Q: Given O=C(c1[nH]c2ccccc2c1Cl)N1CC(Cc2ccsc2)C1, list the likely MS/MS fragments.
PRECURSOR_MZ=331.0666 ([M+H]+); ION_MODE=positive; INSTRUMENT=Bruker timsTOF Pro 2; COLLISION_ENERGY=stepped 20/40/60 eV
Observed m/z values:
│ mz │ rel. int. │ ion │
│ 97.0107 │ 0.197 │ C5H5S+ │
│ 122.9998 │ 0.260 │  │
│ 137.0425 │ 0.365 │ C8H9S+ │
│ 150.0109 │ 0.354 │ C8H5ClN+ │
│ 178.0061 │ 1.000 │ C9H5ClNO+ │
│ 331.0666 │ 0.156 │ C17H16ClN2OS+ │
